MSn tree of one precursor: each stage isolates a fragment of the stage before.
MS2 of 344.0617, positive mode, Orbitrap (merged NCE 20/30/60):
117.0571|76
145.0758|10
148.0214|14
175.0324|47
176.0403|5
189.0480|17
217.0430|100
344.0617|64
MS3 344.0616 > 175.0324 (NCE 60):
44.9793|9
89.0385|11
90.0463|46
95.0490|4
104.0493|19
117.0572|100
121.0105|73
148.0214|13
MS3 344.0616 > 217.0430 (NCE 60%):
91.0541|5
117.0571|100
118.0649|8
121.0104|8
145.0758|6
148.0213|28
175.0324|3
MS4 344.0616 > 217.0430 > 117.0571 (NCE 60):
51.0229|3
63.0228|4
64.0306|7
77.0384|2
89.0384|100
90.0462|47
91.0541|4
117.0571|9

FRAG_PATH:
C17H15ClN3OS+ -(C8H8ClNO)-> C9H7N2S+
C17H15ClN3OS+ -(C6H6ClN)-> C11H9N2OS+ -(C3H2NOS)-> C8H7N+
1. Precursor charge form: [M+H]+
2. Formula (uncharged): C17H14ClN3OS
3. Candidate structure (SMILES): C(=O)(CSc1ncc(-c2ccccc2)[nH]1)Nc1cccc(Cl)c1
